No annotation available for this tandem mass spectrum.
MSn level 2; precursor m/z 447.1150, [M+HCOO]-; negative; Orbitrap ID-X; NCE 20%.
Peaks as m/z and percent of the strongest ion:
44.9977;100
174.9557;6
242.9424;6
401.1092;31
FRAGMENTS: 401.1092 C21H22ClN2O2S-
FORMULA: C21H23ClN2O2S
RDBE: 11
GROUPS: amide, thioether, benzene ring, piperidine, aryl chloride
SMILES: O=C(NCc1ccc(SC)cc1)C1CCCN(C(=O)c2ccccc2Cl)C1
NAME: 1-(2-CHLOROBENZOYL)-N-{[4-(METHYLSULFANYL)PHENYL]METHYL}PIPERIDINE-3-CARBOXAMIDE
